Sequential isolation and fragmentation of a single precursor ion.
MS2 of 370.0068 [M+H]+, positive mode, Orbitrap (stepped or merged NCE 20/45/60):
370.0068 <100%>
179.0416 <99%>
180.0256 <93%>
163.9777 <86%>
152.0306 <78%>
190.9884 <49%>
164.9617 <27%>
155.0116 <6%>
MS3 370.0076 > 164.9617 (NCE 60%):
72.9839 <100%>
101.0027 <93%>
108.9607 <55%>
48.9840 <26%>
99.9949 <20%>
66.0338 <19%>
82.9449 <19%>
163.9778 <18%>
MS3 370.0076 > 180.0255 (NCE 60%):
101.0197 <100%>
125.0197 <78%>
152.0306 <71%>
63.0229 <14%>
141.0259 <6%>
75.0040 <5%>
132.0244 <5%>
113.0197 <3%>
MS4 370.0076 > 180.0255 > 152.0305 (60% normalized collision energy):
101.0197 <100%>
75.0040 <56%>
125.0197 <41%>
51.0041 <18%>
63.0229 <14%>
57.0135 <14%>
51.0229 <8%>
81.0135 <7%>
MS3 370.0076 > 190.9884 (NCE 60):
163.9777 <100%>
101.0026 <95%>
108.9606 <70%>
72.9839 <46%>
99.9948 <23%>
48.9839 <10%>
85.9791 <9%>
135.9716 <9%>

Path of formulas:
C14H8Cl2F2N5O+ -(C10H5F2N3)-> C4H3Cl2N2O+
What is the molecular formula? C14H7Cl2F2N5O. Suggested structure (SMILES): O=c1c(Cl)c(Cl)cnn1-c1cc(Nc2c(F)cccc2F)ncn1.
